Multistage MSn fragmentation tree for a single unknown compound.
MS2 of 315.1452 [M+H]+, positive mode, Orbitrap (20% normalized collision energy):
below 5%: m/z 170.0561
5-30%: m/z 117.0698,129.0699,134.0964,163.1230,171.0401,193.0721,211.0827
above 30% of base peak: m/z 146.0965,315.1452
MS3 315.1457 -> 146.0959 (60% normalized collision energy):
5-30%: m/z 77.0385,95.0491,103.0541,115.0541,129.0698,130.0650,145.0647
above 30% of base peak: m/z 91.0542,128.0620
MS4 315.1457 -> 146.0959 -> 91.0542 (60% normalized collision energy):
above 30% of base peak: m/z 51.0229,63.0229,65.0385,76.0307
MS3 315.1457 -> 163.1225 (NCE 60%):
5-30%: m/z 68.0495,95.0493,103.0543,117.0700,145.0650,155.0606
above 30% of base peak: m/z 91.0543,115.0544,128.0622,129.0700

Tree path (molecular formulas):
C16H19N4O3+ -(C6H7N3O3)-> C10H12N+ -(C3H5N)-> C7H7+
C16H19N4O3+ -(C6H4N2O3)-> C10H15N2+
{"formula": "C16H18N4O3", "smiles": "Cn1c(=O)[nH]cc(C(=O)N2CC(N)C(c3ccccc3)C2)c1=O"}
